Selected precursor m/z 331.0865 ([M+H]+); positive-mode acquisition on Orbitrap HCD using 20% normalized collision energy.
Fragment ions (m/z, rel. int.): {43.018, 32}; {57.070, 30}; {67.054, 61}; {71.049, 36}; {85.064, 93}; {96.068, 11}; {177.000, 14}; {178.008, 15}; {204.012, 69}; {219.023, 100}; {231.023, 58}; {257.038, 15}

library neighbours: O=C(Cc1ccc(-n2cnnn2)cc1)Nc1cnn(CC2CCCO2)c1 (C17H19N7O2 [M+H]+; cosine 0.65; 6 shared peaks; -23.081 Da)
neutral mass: 330.0787
formula: C15H14N4O3S
diagnostic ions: 57.070 = butyl cation
rdbe: 11
smiles: C1CCOC1Cn1nnnc1Sc1cc(=O)oc2ccccc12
